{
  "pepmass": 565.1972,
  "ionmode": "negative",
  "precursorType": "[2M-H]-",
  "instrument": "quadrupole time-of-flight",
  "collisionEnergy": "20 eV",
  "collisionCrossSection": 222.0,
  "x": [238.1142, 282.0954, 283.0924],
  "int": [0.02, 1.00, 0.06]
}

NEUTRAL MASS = 283.1020
FORMULA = C14H15F2NO3
PRECURSOR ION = C28H29F4N2O6-
